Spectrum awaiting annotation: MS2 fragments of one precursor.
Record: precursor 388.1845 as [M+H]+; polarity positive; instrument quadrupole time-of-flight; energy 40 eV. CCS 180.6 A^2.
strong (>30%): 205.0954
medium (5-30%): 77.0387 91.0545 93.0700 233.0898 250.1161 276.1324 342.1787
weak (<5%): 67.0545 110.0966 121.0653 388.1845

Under [M+H]+, neutral M equals 388.1845 - 1.0073 = 387.1772 Da.
10 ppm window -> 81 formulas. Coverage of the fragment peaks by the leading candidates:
C18H24F3N3O3 +0.6 ppm, 100%
C16H21N9O3 +1.3 ppm, 100%
C16H29N5O2S2 +2.5 ppm, 100%
Both C18H24F3N3O3 and C16H21N9O3 annotate the same product ions, yet the formula is C18H24F3N3O3 (+0.6 ppm, RDBE 7).
So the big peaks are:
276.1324 C12H17F3N3O+, loss of C6H8O2
250.1161 C10H15F3N3O+, loss of C8H10O2
205.0954 C9H12F3N2+, loss of C9H13NO3
93.0700 C7H9+, loss of C11H16F3N3O3
91.0545 C7H7+, loss of C11H18F3N3O3
Answer: C18H24F3N3O3, Cc1nn(CC(F)(F)F)c(C)c1C(C)C(=O)NC1CC2CC(C(=O)O)CC21
